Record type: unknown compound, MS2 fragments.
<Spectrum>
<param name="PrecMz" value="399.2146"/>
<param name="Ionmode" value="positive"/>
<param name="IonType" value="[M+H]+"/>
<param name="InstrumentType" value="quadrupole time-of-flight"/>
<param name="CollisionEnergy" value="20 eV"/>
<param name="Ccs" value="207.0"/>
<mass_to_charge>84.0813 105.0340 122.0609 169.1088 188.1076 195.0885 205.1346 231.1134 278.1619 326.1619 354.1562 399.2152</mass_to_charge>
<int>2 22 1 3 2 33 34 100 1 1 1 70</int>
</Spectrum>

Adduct [M+H]+ -> M = 399.2146 - 1.0073 = 398.2073 Da
Considering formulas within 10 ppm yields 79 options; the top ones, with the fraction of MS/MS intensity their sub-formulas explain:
C17H27FN6O4 -1.2 ppm, 100%
C20H26N6O3 +1.7 ppm, 100%
C18H31N4O4P -2.4 ppm, 100%
C15H27ClN10O +3.9 ppm, 100%
Coverage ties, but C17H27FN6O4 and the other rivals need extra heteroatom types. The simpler C20H26N6O3 is right (+1.7 ppm; RDBE 11).
MS2 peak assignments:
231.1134 C13H15N2O2+, loss of C7H12N4O
205.1346 C12H17N2O+, loss of C8H10N4O2
195.0885 C8H11N4O2+, loss of C12H16N2O
105.0340 C7H5O+, loss of C13H22N6O2; benzoyl
Matched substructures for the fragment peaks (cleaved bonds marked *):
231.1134 *C(=O)N1CCC(NC(=O)c2ccccc2)CC1
205.1346 *N1CCC(NC(=O)c2ccccc2)CC1
195.0885 *C(=O)Nc1cnn(CC(=O)N(C)C)c1
105.0340 *C(=O)c1ccccc1
Verdict: 4-benzamido-N-{1-[(dimethylcarbamoyl)methyl]-1H-pyrazol-4-yl}piperidine-1-carboxamide, formula C20H26N6O3, SMILES CN(C)C(=O)Cn1cc(NC(=O)N2CCC(NC(=O)c3ccccc3)CC2)cn1.
